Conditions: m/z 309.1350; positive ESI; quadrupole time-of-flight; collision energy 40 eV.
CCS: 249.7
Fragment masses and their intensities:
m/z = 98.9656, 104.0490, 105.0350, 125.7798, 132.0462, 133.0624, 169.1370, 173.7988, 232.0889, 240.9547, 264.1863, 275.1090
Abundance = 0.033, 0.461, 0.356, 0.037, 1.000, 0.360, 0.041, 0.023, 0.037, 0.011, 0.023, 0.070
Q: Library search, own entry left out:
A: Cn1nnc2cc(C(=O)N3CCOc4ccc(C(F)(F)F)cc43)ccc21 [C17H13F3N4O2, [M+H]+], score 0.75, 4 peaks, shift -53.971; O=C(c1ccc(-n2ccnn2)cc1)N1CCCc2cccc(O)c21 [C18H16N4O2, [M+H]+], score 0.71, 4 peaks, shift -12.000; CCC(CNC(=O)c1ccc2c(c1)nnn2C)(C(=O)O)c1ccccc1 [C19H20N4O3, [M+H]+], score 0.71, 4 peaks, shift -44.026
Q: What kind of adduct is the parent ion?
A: [M+H]+
Q: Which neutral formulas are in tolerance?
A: C8H18FN8O2P (+0.9 ppm), C10H16N10S (-0.9 ppm), C17H16N4O2 (+1.3 ppm), C13H21FO7 (+1.9 ppm), C14H17FN4O3 (-2.4 ppm); 35 CHNOPSFCl formulas within 10 ppm
Q: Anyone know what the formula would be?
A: C17H16N4O2
Q: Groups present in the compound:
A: amide; benzene ring
Q: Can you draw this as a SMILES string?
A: CC1COc2ccccc2N1C(=O)c1ccc2c(c1)nnn2C
